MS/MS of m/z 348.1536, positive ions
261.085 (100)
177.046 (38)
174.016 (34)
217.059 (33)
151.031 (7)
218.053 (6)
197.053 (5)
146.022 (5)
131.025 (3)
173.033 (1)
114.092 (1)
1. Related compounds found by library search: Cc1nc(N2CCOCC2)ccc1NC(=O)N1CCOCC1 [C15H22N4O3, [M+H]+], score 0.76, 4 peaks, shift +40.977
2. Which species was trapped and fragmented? [M+H]+
3. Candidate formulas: C15H20F3N3O3 (+1.9 ppm), C13H25F3NO4P (-2.9 ppm), C20H26ClNS (-3.2 ppm), C8H17F4N9O2 (+6.3 ppm), C18H17N7O (-9.0 ppm); 62 CHNOPSFCl formulas within 10 ppm
4. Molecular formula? C15H20F3N3O3
5. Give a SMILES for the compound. O=C(c1cccnc1C(F)(F)F)N(CCO)CCN1CCOCC1
6. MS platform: Bruker timsTOF Pro 2
7. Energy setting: 40 eV
8. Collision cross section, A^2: 170.4
